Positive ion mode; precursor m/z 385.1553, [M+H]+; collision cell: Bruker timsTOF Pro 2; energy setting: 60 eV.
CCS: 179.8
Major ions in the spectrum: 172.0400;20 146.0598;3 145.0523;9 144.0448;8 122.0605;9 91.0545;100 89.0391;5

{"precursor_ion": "C24H21N2O3+", "formula": "C24H20N2O3", "groups": "amide; benzene ring; pyridine", "smiles": "O=C(NCc1ccc(OCc2ccccc2)cc1)c1c[nH]c(=O)c2ccccc12", "name": "N-{[4-(benzyloxy)phenyl]methyl}-1-oxo-1,2-dihydroisoquinoline-4-carboxamide"}
